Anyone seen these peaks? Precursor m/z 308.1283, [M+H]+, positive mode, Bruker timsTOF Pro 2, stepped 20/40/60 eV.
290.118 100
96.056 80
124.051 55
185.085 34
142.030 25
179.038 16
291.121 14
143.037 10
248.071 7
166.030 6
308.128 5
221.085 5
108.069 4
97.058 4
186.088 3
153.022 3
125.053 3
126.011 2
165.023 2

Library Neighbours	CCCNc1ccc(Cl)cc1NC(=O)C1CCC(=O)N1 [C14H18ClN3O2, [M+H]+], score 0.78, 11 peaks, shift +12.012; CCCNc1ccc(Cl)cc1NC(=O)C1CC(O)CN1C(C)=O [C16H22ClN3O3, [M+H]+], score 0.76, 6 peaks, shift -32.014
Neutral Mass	307.1200
Formula	C14H18ClN5O
Neutral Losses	H2O (water) to 290.118
Smiles	CCCNc1ccc(Cl)cc1NC(=O)CCc1nnc[nH]1
